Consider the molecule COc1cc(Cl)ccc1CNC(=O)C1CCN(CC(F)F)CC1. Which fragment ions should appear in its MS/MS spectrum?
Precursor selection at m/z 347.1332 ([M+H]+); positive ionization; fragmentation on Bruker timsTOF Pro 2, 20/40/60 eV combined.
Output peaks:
89.0394 108
91.0550 36
92.0315 22
99.0003 61
118.0657 23
120.0625 40
125.0158 843
127.0322 25
138.0720 20
148.0939 220
155.0265 999
158.0787 70
176.0888 845
347.1337 793
CCS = 181.8
